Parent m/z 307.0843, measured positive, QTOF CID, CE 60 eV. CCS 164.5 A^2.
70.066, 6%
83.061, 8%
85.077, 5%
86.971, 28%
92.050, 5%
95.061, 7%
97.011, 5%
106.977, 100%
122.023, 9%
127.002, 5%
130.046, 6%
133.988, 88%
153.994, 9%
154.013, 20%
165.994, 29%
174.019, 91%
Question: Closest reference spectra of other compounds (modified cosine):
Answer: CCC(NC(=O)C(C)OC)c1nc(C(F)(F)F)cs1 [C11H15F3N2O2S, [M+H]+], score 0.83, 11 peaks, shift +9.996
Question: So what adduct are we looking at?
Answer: [M+H]+
Question: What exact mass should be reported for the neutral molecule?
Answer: 306.0762
Question: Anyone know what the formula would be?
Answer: C11H13F3N4OS
Question: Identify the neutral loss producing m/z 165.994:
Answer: C6H11N3O
Question: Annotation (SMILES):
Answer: CCC(NCc1noc(C)n1)c1nc(C(F)(F)F)cs1
